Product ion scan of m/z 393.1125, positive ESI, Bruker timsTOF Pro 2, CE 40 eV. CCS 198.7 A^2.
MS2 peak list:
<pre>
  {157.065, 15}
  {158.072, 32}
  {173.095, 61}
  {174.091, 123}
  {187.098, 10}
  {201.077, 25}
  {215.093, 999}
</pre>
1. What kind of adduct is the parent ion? [M+H]+
2. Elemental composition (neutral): C21H17ClN4O2
3. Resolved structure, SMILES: Cn1cnnc1-c1cccc(NC(=O)COc2ccc(Cl)c3ccccc23)c1
